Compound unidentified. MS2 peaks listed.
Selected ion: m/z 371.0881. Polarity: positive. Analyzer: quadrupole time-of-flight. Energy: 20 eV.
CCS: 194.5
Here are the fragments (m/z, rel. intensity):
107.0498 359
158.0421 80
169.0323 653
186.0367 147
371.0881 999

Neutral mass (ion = [M+H]+): 371.0881 - 1.0073 = 370.0808 Da.
162 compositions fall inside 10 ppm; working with C16H16F2N2O4S (+2.5 ppm; RDBE 9).
Here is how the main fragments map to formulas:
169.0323 C8H9O2S+, loss of C8H8F2N2O2
158.0421 C7H6F2NO+, loss of C9H11NO3S
Fragment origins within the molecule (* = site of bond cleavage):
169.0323 *Cc1ccc(S(C)(=O)=O)cc1
158.0421 *c1cccc(OCC(F)F)n1
The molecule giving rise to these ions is CS(=O)(=O)c1ccc(CNC(=O)c2cccc(OCC(F)F)n2)cc1 (C16H16F2N2O4S).
